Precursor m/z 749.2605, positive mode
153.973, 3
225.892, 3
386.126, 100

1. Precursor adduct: [2M+Na]+
2. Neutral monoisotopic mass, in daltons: 363.1365
3. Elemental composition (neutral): C16H21N5O3S
4. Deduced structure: COC(=O)C1CCc2nnc(-c3sc(N4CCOCC4)nc3C)n2C1
5. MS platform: Bruker timsTOF Pro 2
6. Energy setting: stepped 20/40/60 eV
7. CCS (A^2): 286.4
